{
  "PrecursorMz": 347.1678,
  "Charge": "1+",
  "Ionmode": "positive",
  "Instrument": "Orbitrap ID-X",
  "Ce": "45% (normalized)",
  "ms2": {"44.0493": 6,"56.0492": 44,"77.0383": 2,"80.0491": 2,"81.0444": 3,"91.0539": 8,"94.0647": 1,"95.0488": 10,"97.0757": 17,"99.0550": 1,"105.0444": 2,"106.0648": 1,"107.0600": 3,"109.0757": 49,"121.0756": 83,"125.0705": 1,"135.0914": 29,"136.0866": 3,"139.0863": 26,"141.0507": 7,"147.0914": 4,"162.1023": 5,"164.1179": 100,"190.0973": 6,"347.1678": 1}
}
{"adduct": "[M+H]+", "neutral_mass": "346.1605", "candidate_formulas": "C18H20F2N4O (0.0 ppm), C13H26N6OS2 (-1.2 ppm), C17H27FO4S (-2.6 ppm), C14H29Cl2FN2O2 (+4.4 ppm); 29 CHNOPSFCl formulas within 5 ppm", "formula": "C18H20F2N4O", "smiles": "O=C(NC(c1ccccc1)C(F)F)N1CCn2nc(C3CC3)cc2C1"}
